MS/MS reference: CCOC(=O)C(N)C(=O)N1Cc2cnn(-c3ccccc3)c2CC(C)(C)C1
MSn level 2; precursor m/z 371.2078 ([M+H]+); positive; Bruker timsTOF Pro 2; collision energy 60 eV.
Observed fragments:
# S, above 30% of base peak
127.055 / 130.065 [C9H8N+] / 143.073 / 144.081 / 154.065 [C11H8N+] / 156.069 [C10H8N2+] / 171.092 [C11H11N2+]
# M, 5-30%
117.058 [C8H7N+]
Ion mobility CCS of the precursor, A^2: 192.3
